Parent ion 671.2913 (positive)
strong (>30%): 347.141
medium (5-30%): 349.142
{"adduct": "[2M+Na]+", "formula": "C16H24N2O3S", "instrument": "Bruker timsTOF Pro 2", "collision_energy": "20 eV", "ccs": "265.7"}
